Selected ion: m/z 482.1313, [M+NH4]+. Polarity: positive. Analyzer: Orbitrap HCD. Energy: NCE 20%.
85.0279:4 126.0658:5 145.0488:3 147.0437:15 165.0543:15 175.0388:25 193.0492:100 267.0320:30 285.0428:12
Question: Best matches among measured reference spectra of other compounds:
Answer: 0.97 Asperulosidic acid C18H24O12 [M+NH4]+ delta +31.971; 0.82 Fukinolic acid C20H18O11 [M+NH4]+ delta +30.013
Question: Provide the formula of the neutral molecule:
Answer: C18H24O12S
Question: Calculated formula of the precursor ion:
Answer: C18H28NO12S+
Question: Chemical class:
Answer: Prenol lipids
Question: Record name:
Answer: paederosidic acid
Question: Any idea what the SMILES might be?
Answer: CSC(=O)OCC1=CC(O)C2C(C(=O)O)=COC(OC3OC(CO)C(O)C(O)C3O)C12
